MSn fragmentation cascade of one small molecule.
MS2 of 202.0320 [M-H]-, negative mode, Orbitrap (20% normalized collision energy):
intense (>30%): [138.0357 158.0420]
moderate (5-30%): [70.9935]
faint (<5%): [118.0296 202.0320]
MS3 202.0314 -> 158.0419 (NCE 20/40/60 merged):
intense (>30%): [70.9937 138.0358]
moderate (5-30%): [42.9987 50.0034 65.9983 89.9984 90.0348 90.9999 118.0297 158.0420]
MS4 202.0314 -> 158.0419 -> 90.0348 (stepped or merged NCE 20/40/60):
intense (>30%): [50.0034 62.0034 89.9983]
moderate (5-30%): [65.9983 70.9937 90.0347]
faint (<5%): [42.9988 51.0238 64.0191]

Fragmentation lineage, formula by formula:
C8H6F2NO3- -(CO2)-> C7H6F2NO- -(CH2F2O)-> C6H4N-
formula	C8H7F2NO3
smiles	O=C(O)c1oc(C2CC2)nc1C(F)F
